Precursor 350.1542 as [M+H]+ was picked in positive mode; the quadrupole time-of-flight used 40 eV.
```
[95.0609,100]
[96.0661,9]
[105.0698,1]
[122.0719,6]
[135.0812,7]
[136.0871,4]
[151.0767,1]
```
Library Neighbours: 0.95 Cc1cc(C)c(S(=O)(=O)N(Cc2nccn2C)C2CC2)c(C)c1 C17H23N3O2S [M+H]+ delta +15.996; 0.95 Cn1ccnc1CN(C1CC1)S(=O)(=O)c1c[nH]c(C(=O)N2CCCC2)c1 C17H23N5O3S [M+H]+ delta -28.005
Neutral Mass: 349.1460
Candidate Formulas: C17H23N3O3S (+2.6 ppm), C18H24NO4P (+7.5 ppm), C13H27Cl2F2N3O (-8.6 ppm); 61 CHNOPSFCl formulas within 10 ppm
Formula: C17H23N3O3S
Groups: methoxy; sulfonamide; benzene ring; imidazole
Smiles: COc1cc(C)c(S(=O)(=O)N(Cc2nccn2C)C2CC2)cc1C
Name: N-cyclopropyl-4-methoxy-2,5-dimethyl-N-[(1-methyl-1H-imidazol-2-yl)methyl]benzene-1-sulfonamide
